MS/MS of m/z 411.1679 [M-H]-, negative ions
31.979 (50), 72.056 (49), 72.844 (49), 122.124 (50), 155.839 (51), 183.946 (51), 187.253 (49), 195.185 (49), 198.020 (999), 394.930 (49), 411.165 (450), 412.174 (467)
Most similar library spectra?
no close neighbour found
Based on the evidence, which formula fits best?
C18H28N4O5S
Structure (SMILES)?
CCN(CC)C(=O)CN(C)C(=O)CN(C)S(=O)(=O)c1ccc(NC(C)=O)cc1
Instrument:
Bruker timsTOF Pro 2
CE:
stepped 20/40/60 eV
CCS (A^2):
197.6
